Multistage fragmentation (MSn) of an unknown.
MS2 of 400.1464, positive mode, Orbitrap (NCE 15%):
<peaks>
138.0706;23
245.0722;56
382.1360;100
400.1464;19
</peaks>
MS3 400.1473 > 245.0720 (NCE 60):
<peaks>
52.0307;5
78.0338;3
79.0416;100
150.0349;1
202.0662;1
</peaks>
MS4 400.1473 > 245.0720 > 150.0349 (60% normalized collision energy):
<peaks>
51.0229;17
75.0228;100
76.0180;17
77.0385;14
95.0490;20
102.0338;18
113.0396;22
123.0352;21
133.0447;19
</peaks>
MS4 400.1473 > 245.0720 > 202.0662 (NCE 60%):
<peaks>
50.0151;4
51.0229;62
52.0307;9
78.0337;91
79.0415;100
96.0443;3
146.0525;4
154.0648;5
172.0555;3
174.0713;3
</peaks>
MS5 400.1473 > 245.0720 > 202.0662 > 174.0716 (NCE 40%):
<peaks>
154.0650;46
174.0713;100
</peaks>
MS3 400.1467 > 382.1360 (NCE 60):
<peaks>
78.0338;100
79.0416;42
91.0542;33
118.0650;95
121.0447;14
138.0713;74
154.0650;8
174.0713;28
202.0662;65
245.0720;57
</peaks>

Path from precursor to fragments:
C21H20F2N3O3+ -(C8H10FNO)-> C13H10FN2O2+ -(C5H5NO)-> C8H5FNO+
C21H20F2N3O3+ -(C8H10FNO)-> C13H10FN2O2+ -(CHNO)-> C12H9FNO+ -(CO)-> C11H9FN+
C21H20F2N3O3+ -(H2O)-> C21H18F2N3O2+
1. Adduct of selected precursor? [M+H]+
2. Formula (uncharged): C21H19F2N3O3
3. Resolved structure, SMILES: O=C(NCc1ccc(Oc2cccnc2)c(F)c1)NCC(O)c1ccc(F)cc1
